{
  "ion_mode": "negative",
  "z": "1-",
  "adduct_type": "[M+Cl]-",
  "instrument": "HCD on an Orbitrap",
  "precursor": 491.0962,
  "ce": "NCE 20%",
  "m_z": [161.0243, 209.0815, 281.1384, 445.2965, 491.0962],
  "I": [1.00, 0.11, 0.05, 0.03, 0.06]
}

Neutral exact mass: 456.1268. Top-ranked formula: C20H24O12. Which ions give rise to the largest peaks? 209.0815 C11H13O4-, 161.0243 C9H5O3-. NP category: Shikimates and Phenylpropanoids / Coumarins / Simple coumarins. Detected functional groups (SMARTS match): alcohol; glycoside; benzene ring. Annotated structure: O=c1ccc2ccc(OC3OC(COC4OCC(O)C(O)C4O)C(O)C(O)C3O)cc2o1. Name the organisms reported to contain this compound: Stellera chamaejasme.
